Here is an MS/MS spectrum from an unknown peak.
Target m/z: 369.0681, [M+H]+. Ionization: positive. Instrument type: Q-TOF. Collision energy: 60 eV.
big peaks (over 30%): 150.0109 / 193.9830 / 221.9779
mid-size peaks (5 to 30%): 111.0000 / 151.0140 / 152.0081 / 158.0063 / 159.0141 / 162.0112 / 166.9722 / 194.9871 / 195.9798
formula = C16H17ClN2O4S
smiles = COCCN(CC(=O)OC)C(=O)c1csc(-c2ccc(Cl)cc2)n1
